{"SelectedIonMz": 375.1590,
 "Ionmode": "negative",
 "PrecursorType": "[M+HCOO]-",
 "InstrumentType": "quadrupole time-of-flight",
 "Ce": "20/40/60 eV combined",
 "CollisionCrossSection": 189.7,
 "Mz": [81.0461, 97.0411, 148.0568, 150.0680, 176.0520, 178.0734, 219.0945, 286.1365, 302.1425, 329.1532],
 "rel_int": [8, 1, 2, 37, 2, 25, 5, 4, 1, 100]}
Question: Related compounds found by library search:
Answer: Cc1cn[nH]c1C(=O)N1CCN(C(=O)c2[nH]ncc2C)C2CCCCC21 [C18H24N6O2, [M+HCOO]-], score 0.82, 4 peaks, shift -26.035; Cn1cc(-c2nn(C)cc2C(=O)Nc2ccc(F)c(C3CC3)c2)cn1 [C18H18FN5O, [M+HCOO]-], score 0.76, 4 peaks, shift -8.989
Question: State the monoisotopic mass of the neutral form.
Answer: 330.1604
Question: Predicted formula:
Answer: C16H19FN6O
Question: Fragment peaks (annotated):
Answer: 329.1532 C16H18FN6O-, 178.0734 C7H8N5O-, 81.0461 C4H5N2-
Question: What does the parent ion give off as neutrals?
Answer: CH2O2 (formic acid from the adduct) to 329.1532
Question: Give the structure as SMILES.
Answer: CC(NC(=O)NC1CC1c1ccc(F)cc1)c1nnnn1C1CC1
